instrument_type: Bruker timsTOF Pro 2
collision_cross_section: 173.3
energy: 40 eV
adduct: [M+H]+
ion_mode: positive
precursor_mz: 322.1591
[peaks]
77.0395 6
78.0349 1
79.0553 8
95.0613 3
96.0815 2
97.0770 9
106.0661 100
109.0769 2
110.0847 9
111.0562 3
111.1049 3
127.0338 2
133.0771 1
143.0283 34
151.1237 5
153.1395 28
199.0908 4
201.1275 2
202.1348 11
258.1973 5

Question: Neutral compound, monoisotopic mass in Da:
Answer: 321.1511
Question: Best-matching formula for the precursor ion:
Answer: C16H24N3O2S+
Question: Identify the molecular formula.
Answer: C16H23N3O2S
Question: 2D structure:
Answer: CCCCn1c(S(=O)(=O)Cc2ncccc2C)nc(C)c1C
